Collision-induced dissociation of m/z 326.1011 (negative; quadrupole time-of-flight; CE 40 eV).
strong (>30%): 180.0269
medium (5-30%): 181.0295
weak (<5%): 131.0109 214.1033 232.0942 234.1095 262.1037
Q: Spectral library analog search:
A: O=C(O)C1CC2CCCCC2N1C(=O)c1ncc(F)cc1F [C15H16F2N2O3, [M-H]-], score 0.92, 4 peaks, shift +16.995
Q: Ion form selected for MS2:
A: [M-H]-
Q: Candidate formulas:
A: C16H16F3NO3 (+0.5 ppm), C11H14FN7O4 (-2.3 ppm), C10H19ClFN5O4 (-7.9 ppm), C12H23Cl2N3O3 (-10.0 ppm); 55 CHNOPSFCl formulas within 10 ppm
Q: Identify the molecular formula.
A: C16H16F3NO3
Q: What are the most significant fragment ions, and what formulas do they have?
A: 262.1037 C15H14F2NO-, 234.1095 C14H14F2N-, 180.0269 C9H4F2NO-
Q: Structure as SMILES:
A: C(=O)(c1ccc(F)c(F)c1F)N1C(C(=O)O)CC2CCCCC21
